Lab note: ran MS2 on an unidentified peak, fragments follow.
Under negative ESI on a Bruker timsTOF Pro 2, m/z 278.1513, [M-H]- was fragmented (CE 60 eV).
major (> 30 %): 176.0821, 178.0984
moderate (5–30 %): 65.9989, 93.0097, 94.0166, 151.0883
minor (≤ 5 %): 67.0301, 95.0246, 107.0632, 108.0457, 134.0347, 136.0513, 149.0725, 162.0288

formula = C14H21N3O3
smiles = CC(C)(C)n1cc(C(=O)N2CCCCC2C(=O)O)cn1
